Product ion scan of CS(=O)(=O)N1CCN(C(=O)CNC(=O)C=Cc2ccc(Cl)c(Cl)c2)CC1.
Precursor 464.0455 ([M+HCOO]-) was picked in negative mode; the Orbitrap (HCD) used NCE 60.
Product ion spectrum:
44.998 22
78.985 14
93.996 100
97.040 16
140.082 11
163.054 57
176.022 18
177.030 53
253.977 19
346.062 13
